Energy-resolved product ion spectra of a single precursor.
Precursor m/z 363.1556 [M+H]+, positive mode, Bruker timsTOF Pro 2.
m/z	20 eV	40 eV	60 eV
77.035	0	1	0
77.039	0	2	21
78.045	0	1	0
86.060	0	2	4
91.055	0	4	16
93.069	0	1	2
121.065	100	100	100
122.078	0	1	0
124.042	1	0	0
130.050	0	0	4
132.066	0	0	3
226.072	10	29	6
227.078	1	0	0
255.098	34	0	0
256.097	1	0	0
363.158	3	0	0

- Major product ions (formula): 255.098 C11H15N2O5+, 226.072 C10H12NO5+, 121.065 C8H9O+, 91.055 C7H7+, 77.039 C6H5+
- Determine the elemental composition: C18H22N2O6
- Molecular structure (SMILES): COc1ccc(CN2CC(C(=O)N3CCOC(C(=O)O)C3)CC2=O)cc1
